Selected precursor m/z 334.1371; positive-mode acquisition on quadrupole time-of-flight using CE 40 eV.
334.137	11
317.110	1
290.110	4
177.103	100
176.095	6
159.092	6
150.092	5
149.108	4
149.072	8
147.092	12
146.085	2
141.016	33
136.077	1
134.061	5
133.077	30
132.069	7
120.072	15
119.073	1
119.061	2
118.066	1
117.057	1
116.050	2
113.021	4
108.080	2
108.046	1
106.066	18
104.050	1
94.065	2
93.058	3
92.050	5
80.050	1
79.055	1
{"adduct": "[M+H]+", "neutral_mass": "333.1289", "candidate_formulas": "C17H17F2N3O2 (+2.8 ppm), C11H19N5O7 (+4.1 ppm), C11H20ClN7O3 (-5.4 ppm); 53 CHNOPSFCl formulas within 10 ppm", "formula": "C17H17F2N3O2", "fragments": "176.095 C10H12N2O+, 141.016 C7H3F2O+, 134.061 C8H8NO+", "name": "2,5-difluoro-N-{[6-(morpholin-4-yl)pyridin-2-yl]methyl}benzamide", "smiles": "O=C(NCc1cccc(N2CCOCC2)n1)c1cc(F)ccc1F"}
